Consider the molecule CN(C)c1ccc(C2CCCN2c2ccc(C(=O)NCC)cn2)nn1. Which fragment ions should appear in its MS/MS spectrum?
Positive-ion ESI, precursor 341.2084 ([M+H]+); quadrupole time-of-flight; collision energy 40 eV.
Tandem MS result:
strong (>30%): 176.119 [C10H14N3+]
medium (5-30%): 132.068 [C8H8N2+] 133.077 [C8H9N2+] 161.095 164.119 [C9H14N3+] 174.103 [C10H12N3+] 178.098 [C9H12N3O+] 218.129 [C12H16N3O+]
weak (<5%): 106.066 131.061 [C8H7N2+] 149.095 160.087 [C9H10N3+]
CCS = 188.2
